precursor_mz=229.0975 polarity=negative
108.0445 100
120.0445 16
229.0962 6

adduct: [M-H]-
candidate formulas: C8H15ClN6 (+0.5 ppm), C8H14F4N2O (+2.4 ppm), C13H14N2O2 (-3.3 ppm), C6H11FN8O (+3.4 ppm), C5H16ClFN6O (-4.5 ppm); 6 CHNOPSFCl formulas within 5 ppm
formula: C13H14N2O2
fragments: 120.0445 C7H6NO-; 108.0445 C6H6NO-
class: Benzenoids > Benzene and substituted derivatives > Diphenylmethanes
name: 2,2'-Methylenebis(4-aminophenol)
smiles: Nc1ccc(O)c(Cc2cc(N)ccc2O)c1
instrument: Orbitrap ID-X
collision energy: NCE 30
